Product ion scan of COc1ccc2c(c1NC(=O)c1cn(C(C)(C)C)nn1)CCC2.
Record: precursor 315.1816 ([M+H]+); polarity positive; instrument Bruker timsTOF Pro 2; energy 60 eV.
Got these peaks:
	115.055 : 0.655
	130.066 : 0.585
	132.076 : 0.823
	143.073 : 0.509
	159.093 : 0.463
	160.074 : 1.000
	170.063 : 0.860
	171.067 : 0.435
	171.093 : 0.643
	172.085 : 0.616
	187.088 : 0.422
Collision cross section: 178.8
